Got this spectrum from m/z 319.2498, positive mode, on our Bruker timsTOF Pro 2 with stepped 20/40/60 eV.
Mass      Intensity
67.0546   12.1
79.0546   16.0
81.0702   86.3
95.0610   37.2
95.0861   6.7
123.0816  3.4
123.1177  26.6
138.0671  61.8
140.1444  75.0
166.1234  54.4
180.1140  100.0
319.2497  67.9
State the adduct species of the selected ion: [M+H]+. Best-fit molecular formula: C18H30N4O. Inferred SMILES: CC1CC2CCCCC2N1C(=O)NCCc1ccn(C(C)C)n1.
